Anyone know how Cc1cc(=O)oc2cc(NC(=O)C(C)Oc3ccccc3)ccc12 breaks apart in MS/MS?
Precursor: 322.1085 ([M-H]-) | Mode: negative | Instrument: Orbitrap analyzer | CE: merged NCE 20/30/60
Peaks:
- Tall, above 30% of base peak: 93.034 [C6H5O-]	175.039	250.087 [C16H12NO2-]	322.108 [C19H16NO4-]
- Medium, 5-30%: 174.056 [C10H8NO2-]	228.066 [C13H10NO3-]
